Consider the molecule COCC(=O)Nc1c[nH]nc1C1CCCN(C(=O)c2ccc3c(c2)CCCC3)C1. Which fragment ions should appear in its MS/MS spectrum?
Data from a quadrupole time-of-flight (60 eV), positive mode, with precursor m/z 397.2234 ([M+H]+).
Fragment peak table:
91.0548 | 54 [C7H7+]; 103.0550 | 3 [C8H7+]; 115.0551 | 6 [C9H7+]; 116.0628 | 16 [C9H8+]; 129.0705 | 14 [C10H9+]; 131.0864 | 49 [C10H11+]; 159.0812 | 100 [C11H11O+]
CCS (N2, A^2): 202.4
